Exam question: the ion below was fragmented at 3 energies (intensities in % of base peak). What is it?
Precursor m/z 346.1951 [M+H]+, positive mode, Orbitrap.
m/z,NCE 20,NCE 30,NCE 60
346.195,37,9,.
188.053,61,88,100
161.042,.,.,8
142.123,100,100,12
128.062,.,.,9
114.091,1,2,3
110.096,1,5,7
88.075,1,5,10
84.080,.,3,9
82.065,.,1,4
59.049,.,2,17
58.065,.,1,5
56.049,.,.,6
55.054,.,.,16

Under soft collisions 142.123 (C8H16NO+) leads; under hard collisions 188.053 (C11H10NS+) leads.
1. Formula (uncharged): C19H27N3OS
2. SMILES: C1CN(CCOC)CCC1NCc1ccc(-c2scnc2C)cc1
